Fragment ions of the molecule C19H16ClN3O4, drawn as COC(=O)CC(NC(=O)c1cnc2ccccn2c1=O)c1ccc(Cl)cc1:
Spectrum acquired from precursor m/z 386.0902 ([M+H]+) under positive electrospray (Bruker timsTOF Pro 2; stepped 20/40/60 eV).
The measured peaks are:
mz,intensity
78.034,27
91.055,10
105.045,25
125.016,2
138.995,2
147.056,6
155.026,59
173.035,100
175.048,4
190.062,24
197.037,2
312.054,3
386.091,22
CCS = 190.3
